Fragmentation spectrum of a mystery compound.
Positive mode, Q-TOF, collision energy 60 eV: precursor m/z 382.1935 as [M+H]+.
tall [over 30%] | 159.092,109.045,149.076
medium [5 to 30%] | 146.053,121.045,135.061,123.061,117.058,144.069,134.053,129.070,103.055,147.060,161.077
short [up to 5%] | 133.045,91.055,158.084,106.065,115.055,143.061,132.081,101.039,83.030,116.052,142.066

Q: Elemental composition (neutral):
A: C22H24FN3O2
Q: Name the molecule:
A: N-[(1,5-dimethyl-1H-1,3-benzodiazol-2-yl)methyl]-4-(3-fluorophenyl)oxane-4-carboxamide
Q: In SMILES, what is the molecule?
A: c12cc(C)ccc1n(C)c(CNC(=O)C1(c3cccc(F)c3)CCOCC1)n2
